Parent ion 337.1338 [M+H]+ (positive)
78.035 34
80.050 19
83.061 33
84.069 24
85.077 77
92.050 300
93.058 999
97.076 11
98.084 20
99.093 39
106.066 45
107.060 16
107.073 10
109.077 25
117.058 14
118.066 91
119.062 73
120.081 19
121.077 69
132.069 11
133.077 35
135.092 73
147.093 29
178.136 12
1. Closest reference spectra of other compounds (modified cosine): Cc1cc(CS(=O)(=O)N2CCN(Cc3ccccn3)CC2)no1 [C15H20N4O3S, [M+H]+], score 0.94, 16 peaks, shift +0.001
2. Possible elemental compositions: C15H20N4O3S (+2.7 ppm), C17H18F2N2O3 (-6.0 ppm), C10H20F4N4O2S (+6.6 ppm), C20H20N2OS (-9.3 ppm); 65 CHNOPSFCl formulas within 10 ppm
3. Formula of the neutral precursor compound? C15H20N4O3S
4. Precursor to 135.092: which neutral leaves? C7H10N2O3S
5. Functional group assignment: tertiary amine; sulfonamide; pyridine; piperazine
6. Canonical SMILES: c1ccc(CN2CCN(S(=O)(=O)Cc3nocc3C)CC2)nc1
7. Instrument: Bruker timsTOF Pro 2
8. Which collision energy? 60 eV
9. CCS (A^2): 174.7
